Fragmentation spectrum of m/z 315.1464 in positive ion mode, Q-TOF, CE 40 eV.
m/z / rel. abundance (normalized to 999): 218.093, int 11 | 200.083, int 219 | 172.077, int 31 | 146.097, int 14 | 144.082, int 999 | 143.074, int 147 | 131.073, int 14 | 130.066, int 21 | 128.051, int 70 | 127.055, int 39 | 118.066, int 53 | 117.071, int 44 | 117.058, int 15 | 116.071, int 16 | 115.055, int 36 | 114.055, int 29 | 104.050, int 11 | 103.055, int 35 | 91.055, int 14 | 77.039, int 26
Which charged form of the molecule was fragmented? [M+H]+
Which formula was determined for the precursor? C16H19N4O3+
Proposed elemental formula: C16H18N4O3
Functional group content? carboxylic acid; amide; benzene ring
Structural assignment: Cc1c(CC(=O)N(CC(=O)O)C2CC2)nnn1-c1ccccc1
